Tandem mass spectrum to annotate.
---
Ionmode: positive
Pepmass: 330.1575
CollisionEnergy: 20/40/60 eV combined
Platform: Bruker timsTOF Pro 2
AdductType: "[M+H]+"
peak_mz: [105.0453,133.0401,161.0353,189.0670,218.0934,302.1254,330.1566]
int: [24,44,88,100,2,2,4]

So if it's [M+H]+, the molecule itself is 330.1575 - 1.0073 = 329.1502 Da.
Filtering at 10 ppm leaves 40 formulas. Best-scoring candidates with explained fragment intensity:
C16H19N5O3 +4.4 ppm, 100%
C11H17F2N9O -6.7 ppm, 100%
C11H20ClN9O +7.0 ppm, 100%
C10H20N9O2P +7.5 ppm, 100%
C13H21ClFN7 -8.7 ppm, 99%
Fragment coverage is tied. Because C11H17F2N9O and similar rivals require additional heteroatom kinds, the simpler C16H19N5O3 is chosen (+4.4 ppm; RDBE 10).
How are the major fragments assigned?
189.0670 C10H9N2O2+, loss of C6H11N3O
161.0353 C8H5N2O2+, loss of C8H15N3O
133.0401 C7H5N2O+, loss of C9H15N3O2
105.0453 C6H5N2+, loss of C10H15N3O3
Here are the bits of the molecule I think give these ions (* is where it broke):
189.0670 *C(=O)c1ccc2[nH]c(OCC)nc2c1
161.0353 *Oc1nc2cc(C(*)=O)ccc2[nH]1
133.0401 *Oc1nc2cc(*)ccc2[nH]1
Answer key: 2-ethoxy-N-[2-(5-methyl-1,2,4-oxadiazol-3-yl)propan-2-yl]-1H-1,3-benzodiazole-5-carboxamide (C16H19N5O3); SMILES CCOc1nc2cc(C(=O)NC(C)(C)c3noc(C)n3)ccc2[nH]1
